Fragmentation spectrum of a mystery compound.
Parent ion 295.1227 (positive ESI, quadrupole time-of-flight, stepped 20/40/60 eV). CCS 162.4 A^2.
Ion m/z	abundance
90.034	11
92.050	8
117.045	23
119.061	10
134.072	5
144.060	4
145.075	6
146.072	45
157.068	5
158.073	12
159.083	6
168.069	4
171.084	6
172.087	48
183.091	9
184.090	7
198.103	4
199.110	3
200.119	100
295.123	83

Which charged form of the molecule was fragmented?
[M+H]+
Candidate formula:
C13H18N4O2S
Translate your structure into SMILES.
Cc1ccc(C#N)c(N2CCCC(NS(C)(=O)=O)C2)n1
